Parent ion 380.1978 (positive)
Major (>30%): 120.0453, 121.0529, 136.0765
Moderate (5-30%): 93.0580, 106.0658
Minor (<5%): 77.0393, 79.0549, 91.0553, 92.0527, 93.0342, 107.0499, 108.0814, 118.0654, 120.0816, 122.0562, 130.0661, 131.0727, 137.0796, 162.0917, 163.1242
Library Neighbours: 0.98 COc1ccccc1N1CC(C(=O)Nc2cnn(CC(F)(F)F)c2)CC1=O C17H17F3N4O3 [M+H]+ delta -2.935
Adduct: [M+H]+
Neutral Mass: 379.1896
Formula: C22H25N3O3
Precursor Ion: C22H26N3O3+
Smiles: COc1ccccc1N1CC(C(=O)N2CCN(c3ccccc3)CC2)CC1=O
Instrument: Bruker timsTOF Pro 2
Collision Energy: 60 eV
Ccs: 196.7
